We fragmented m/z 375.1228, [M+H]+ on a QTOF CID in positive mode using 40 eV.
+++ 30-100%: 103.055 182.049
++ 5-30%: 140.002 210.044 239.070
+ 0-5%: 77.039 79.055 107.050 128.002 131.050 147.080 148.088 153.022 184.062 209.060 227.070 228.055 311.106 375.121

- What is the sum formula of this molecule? C18H19ClN4O3
- Report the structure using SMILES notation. C(NC(=O)c1nc(N2CCCC2)ncc1Cl)C(C(=O)O)c1ccccc1
